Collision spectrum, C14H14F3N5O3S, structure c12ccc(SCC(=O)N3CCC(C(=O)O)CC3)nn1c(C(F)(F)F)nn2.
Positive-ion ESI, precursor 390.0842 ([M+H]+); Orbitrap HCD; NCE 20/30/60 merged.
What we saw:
LARGE [above 30% of base peak]: 82.0648 [C5H8N+]	202.0535
MEDIUM [5-30%]: 84.0805 [C5H10N+]	114.0370 [C5H8NS+]	127.0627	128.0706 [C6H10NO2+]	160.0428	390.0852 [C14H15F3N5O3S+]
